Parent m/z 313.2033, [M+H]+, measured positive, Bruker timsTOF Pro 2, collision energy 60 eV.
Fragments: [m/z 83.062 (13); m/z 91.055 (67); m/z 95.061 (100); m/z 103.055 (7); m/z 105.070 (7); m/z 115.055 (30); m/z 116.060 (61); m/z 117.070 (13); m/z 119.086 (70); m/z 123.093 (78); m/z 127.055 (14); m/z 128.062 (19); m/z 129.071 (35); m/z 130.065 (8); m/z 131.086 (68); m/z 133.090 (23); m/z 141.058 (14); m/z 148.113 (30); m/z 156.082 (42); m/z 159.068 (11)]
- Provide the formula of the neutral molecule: C18H24N4O
- Compound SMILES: Cc1cc(CC(C)NC(=O)N2CCc3c(C)cccc3C2)n[nH]1
